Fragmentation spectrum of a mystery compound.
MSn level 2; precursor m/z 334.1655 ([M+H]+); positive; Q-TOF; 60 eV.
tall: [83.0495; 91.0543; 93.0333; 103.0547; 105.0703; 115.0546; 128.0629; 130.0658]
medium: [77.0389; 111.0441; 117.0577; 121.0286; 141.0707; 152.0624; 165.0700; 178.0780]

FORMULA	C18H23NO5
SMILES	CC1CN(C(=O)C2=CC(O)C(O)C(O)C2)CC(c2ccccc2)O1
NAME	(1R,2S,3R)-5-(2-methyl-6-phenylmorpholine-4-carbonyl)cyclohex-4-ene-1,2,3-triol
